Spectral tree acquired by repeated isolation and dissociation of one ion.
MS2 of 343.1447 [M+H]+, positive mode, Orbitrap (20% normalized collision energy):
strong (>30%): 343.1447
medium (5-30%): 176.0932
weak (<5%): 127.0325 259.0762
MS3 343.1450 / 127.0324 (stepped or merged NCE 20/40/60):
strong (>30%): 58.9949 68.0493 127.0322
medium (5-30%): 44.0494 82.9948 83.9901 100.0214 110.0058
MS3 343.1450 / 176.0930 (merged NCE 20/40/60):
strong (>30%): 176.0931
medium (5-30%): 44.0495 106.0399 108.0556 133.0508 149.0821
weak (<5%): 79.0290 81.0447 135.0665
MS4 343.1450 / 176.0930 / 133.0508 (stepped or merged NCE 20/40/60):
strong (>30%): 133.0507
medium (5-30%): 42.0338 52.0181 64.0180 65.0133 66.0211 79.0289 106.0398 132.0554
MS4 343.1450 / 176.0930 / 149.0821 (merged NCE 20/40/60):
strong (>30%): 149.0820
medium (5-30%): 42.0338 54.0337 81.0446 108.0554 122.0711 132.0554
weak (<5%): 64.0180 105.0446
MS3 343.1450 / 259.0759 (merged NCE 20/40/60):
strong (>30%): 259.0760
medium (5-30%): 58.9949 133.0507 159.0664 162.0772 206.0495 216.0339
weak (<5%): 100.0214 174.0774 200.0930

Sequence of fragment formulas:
C15H19N8S+, minus C10H12N6 gives C5H7N2S+
C15H19N8S+, minus C7H9N3S gives C8H10N5+, minus C2H5N gives C6H5N4+
C15H19N8S+, minus C7H9N3S gives C8H10N5+, minus CHN gives C7H9N4+
Question: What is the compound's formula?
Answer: C15H18N8S
Question: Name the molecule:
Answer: 6-[4-(3-cyclopropyl-1,2,4-thiadiazol-5-yl)piperazin-1-yl]-9-methyl-9H-purine
Question: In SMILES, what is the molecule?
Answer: Cn1cnc2c(N3CCN(c4nc(C5CC5)ns4)CC3)ncnc21
